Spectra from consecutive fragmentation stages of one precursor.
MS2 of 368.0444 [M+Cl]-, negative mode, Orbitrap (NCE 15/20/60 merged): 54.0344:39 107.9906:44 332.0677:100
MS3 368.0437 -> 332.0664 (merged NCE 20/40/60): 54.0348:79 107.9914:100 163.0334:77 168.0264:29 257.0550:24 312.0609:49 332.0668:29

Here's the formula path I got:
C16H13ClF2N3OS- -(ClH)-> C16H12F2N3OS-
1. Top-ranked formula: C16H13F2N3OS
2. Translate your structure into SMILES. Cn1nc(-c2cccs2)cc1C(=O)NCc1ccc(F)cc1F
